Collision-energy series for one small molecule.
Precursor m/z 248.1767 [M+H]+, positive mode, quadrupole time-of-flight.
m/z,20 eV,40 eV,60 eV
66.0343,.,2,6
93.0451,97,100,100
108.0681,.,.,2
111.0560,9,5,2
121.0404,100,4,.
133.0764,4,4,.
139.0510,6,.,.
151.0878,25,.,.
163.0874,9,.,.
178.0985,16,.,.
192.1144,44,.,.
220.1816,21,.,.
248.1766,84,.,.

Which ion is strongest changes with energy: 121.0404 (C6H5N2O+) at the low end, 93.0451 (C5H5N2+) at the high end.
Major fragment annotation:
220.1816 C13H22N3+, 192.1144 C10H14N3O+, 178.0985 C9H12N3O+, 121.0404 C6H5N2O+, 93.0451 C5H5N2+
Assigned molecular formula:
C14H21N3O
Chemical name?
N-cyclopropyl-5-methyl-N-(3-methylbutyl)pyrazine-2-carboxamide
SMILES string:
Cc1cnc(C(=O)N(CCC(C)C)C2CC2)cn1
